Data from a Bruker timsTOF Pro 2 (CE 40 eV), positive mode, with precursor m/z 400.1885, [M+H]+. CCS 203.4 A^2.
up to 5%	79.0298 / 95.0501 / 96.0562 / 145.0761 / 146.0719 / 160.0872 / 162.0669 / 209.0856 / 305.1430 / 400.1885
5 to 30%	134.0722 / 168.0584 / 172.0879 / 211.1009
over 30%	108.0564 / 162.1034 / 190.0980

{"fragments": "211.1009 C11H16ClN2+; 190.0980 C10H12N3O+; 168.0584 C9H11ClN+; 162.1034 C9H12N3+; 108.0564 C5H6N3+", "formula": "C21H26ClN5O", "groups": "amide, aniline nitrogen, benzene ring, piperidine, piperazine, aryl chloride", "smiles": "Cc1ccc(Cl)cc1N1CCN(C(=O)C2CCN(c3cnccn3)CC2)CC1"}
